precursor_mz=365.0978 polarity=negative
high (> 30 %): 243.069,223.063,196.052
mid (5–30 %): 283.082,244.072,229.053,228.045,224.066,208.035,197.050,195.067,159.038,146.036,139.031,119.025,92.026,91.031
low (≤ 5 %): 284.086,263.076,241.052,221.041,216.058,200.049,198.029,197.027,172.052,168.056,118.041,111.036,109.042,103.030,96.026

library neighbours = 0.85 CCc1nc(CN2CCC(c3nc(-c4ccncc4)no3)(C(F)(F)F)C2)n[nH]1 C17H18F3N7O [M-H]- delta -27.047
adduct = [M-H]-
formula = C15H13F3N6O2
fragments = 283.082 C12H10F3N4O-; 243.069 C12H8FN4O-; 196.052 C11H6N3O-; 195.067 C11H7N4-; 159.038 C6H5F2N2O-; 146.036 C7H4N3O-; 119.025 C6H3N2O-; 92.026 C4H2N3-
smiles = FC(F)(F)C1(c2nc(-c3ccccn3)no2)CCN(Cc2cnon2)C1
instrument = Bruker timsTOF Pro 2
collision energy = 40 eV
ccs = 176.7
